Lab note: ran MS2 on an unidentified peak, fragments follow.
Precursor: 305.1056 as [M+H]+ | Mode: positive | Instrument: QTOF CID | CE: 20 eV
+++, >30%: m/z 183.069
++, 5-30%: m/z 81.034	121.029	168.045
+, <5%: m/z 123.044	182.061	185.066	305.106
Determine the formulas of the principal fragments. 183.069 C9H12ClN2+, 168.045 C11H6NO+, 121.029 C7H5O2+, 81.034 C5H5O+. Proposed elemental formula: C16H17ClN2O2. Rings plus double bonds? 9. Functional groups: amide; aniline nitrogen; benzene ring; furan; aryl chloride. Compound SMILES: CN1CCN(C(=O)CCc2ccco2)c2cc(Cl)ccc21.
